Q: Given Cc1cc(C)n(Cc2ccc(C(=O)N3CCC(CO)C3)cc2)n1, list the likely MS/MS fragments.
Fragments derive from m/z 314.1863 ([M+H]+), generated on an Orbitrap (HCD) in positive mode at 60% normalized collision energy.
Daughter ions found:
Intense [>30%] | 91.054 [C7H7+] 118.041 [C8H6O+] 190.123 [C12H16NO+]
Moderate [5-30%] | 90.046 [C7H6+] 100.075 [C5H10NO+] 118.065 [C8H8N+] 119.049 [C8H7O+] 187.099 [C12H13NO+]
Faint [<5%] | 69.057 [C4H7N+] 82.065 [C5H8N+] 105.070 130.065 [C9H8N+] 157.089 [C11H11N+] 159.104 [C11H13N+] 172.112 [C12H14N+] 200.107 [C13H14NO+]
